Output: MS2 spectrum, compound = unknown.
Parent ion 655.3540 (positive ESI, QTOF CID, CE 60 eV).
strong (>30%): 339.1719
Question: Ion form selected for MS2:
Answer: [2M+Na]+
Question: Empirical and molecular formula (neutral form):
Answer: C15H28N2O3S
Question: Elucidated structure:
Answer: CC1CCC(NC(=O)NC2CC2CC(C)(C)C)CS1(=O)=O
